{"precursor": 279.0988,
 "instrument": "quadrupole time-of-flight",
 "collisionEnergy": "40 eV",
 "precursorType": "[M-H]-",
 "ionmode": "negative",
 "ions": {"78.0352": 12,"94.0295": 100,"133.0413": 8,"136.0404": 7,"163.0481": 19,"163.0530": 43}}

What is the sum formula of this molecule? C13H16N2O5
Elucidated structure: CCOc1cccnc1C(=O)N1CCOC(C(=O)O)C1
